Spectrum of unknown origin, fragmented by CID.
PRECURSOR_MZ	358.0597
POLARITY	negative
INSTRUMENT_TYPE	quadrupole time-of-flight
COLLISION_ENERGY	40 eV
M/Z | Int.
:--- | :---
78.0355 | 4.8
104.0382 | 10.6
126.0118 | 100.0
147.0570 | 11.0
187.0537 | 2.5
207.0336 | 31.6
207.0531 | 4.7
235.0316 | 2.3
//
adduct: [M-H]-
neutral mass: 359.0673
precursor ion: C17H13ClN3O4-
fragments: 207.0336 C10H8ClN2O-; 147.0570 C8H7N2O-; 126.0118 C6H5ClN-; 104.0382 C6H4N2-; 78.0355 C5H4N-
formula: C17H14ClN3O4
rdbe: 12
groups: carboxylic acid, amide, lactam, benzene ring, pyridine, aryl chloride
smiles: O=C(NC1CCN(c2ccccc2Cl)C1=O)c1ccc(C(=O)O)nc1
